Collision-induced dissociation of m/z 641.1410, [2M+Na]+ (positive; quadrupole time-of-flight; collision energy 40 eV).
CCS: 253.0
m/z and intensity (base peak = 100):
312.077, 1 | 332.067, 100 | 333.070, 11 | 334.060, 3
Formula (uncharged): C15H16ClNO4
